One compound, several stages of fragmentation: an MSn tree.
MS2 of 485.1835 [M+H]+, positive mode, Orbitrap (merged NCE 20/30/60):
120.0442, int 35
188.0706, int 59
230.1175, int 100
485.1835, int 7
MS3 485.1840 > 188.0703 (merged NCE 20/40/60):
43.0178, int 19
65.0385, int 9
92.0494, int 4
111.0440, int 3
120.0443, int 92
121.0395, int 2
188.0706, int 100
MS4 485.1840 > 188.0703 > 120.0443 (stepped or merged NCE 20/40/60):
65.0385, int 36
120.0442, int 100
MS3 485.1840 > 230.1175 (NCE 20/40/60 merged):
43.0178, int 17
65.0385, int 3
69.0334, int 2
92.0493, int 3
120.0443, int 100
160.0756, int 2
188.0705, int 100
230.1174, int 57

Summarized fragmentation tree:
C27H25N4O5+ -(C16H15N3O3)-> C11H10NO2+
C27H25N4O5+ -(C13H9N3O3)-> C14H16NO2+
From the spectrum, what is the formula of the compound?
C27H24N4O5
What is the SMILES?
Cc1oc(-c2ccc(OC(C)C)cc2)nc1Cn1ccn2nc(-c3ccc4c(c3)OCO4)cc2c1=O
